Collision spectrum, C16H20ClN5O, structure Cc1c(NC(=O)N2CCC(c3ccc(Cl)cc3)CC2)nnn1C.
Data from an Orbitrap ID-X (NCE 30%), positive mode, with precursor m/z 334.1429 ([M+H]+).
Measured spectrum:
111.0552 223
125.0152 46
125.1072 21
139.0614 999
143.0855 22
144.0934 28
151.0311 25
179.0624 140
194.0369 31
194.0731 36
196.0888 477
222.0683 203
263.1313 110
334.1432 25
